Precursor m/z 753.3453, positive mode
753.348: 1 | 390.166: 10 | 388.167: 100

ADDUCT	[2M+Na]+
FORMULA	C18H27N3O3S
PRECURSOR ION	C36H54N6NaO6S2+
FRAGMENTS	388.167 C18H27N3NaO3S+
RDBE	7
INSTRUMENT	Bruker timsTOF Pro 2
COLLISION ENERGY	20/40/60 eV combined
CCS	260.6
